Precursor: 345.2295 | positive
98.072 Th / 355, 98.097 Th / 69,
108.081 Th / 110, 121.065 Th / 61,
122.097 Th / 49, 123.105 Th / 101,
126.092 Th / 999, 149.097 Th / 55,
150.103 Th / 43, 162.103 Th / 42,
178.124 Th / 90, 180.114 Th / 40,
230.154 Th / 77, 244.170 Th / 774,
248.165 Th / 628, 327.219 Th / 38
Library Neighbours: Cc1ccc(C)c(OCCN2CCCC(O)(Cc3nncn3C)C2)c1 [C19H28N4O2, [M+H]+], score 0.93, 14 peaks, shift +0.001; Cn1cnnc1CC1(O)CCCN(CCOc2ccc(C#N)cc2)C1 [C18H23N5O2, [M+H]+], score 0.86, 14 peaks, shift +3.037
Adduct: [M+H]+
Formula: C19H28N4O2
Fragments: 248.165 C15H22NO2+, 244.170 C16H22NO+, 230.154 C15H20NO+, 178.124 C11H16NO+, 126.092 C7H12NO+, 123.105 C8H13N+, 108.081 C7H10N+, 98.072 C4H8N3+
Smiles: CCc1cccc(OCCN2CCCC(O)(Cc3nncn3C)C2)c1
Name: 1-[2-(3-ethylphenoxy)ethyl]-3-[(4-methyl-4H-1,2,4-triazol-3-yl)methyl]piperidin-3-ol
Instrument: Bruker timsTOF Pro 2
Collision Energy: 40 eV
Ccs: 182.8
